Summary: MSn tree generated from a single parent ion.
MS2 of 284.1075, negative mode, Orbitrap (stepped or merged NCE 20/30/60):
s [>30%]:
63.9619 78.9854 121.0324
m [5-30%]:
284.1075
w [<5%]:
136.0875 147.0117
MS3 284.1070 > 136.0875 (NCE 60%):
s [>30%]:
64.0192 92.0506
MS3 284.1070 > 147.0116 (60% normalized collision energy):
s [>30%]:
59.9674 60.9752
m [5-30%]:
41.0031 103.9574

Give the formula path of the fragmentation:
C12H18N3O3S- -(C5H8O3S)-> C7H10N3-
C12H18N3O3S- -(C7H11N3)-> C5H7O3S-
adduct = [M-H]-
formula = C12H19N3O3S
smiles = CC(C)S(=O)(=O)CC(=O)Nc1c2c(nn1C)CCC2
